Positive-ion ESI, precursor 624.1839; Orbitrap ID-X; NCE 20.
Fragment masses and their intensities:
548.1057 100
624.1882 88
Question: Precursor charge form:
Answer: [M+H]+
Question: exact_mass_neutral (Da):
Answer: 623.1762
Question: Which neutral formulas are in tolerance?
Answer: C29H27F2N7O5S (+0.6 ppm), C17H31ClF5N7O10 (+4.0 ppm), C27H31ClFN5O9 (-4.5 ppm); 425 CHNOPSFCl formulas within 5 ppm
Question: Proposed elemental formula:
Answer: C29H27F2N7O5S
Question: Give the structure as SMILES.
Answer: CONC(=O)Nc1ccc(-c2sc3c(c2CN(C)C)c(=O)n(-c2ccc(OC)nn2)c(=O)n3Cc2c(F)cccc2F)cc1
Question: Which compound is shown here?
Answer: Relugolix
